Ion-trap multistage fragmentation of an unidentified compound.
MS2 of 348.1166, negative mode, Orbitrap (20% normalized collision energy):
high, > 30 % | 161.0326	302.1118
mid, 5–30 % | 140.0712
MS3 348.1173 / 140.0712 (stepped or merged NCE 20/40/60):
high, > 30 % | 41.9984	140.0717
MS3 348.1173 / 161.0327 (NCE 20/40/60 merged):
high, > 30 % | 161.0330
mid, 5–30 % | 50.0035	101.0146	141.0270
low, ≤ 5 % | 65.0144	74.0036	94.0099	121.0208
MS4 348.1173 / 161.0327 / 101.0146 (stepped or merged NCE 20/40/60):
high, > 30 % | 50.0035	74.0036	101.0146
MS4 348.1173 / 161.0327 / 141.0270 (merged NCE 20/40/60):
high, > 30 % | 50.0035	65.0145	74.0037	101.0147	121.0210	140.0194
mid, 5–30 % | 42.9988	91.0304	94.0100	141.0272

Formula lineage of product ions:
C14H17F3N3O4-, minus C7H7F3N2O2 gives C7H10NO2-
C14H17F3N3O4-, minus C8H13NO4 gives C6H4F3N2-, minus F3H3 gives C6HN2-
C14H17F3N3O4-, minus C8H13NO4 gives C6H4F3N2-, minus FH gives C6H3F2N2-
Adduct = [M+HCOO]-
Formula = C13H16F3N3O2
Smiles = O=C(Nc1ccc(C(F)(F)F)nc1)NC1(CO)CCCC1
